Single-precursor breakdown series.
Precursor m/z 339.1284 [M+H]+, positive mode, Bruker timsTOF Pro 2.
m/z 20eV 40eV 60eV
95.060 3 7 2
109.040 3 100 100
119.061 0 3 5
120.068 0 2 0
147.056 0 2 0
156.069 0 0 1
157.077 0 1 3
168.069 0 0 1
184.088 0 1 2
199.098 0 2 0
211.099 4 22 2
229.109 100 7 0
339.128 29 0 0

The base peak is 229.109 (C12H13N4O+) when the collision energy is low and 109.040 (C5H5N2O+) when it is high.
1. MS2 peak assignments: 229.109 C12H13N4O+; 211.099 C12H11N4+; 109.040 C5H5N2O+
2. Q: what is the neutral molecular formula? C18H18N4OS
3. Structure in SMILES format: Cn1nccc1C(=O)Nc1ccccc1N1CCc2sccc2C1
